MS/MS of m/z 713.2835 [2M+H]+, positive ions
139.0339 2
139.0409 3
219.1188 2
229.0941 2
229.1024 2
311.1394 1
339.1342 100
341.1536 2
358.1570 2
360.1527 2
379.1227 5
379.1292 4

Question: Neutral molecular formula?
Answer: C19H20N2O5
Question: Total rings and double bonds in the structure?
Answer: 11
Question: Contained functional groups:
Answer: carboxylic acid, amide, lactam, benzene ring, furan
Question: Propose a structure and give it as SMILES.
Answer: Cc1oc(CNC(=O)Cc2ccc(N3CCCC3=O)cc2)cc1C(=O)O
Question: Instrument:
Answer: Bruker timsTOF Pro 2
Question: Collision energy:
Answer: 40 eV
Question: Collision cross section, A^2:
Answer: 253.0
